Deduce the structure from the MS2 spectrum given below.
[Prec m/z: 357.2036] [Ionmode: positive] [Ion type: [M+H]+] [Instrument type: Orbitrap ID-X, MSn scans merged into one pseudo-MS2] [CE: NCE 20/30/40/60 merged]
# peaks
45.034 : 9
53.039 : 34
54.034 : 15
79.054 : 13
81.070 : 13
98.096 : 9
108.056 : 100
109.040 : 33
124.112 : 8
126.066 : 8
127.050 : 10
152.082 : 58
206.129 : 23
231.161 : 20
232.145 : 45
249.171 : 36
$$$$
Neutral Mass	356.1961
Precursor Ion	C18H25N6O2+
Fragments	232.145 C13H18N3O+; 152.082 C7H10N3O+; 108.056 C5H6N3+
Formula	C18H24N6O2
Rdbe	10
Groups	amide; piperazine; pyrazole
Smiles	Cc1cn[nH]c1C(=O)N1CCN(C(=O)c2[nH]ncc2C)C2CCCCC21
Name	(4aR,8aR)-1,4-bis(4-methyl-1H-pyrazole-3-carbonyl)-decahydroquinoxaline
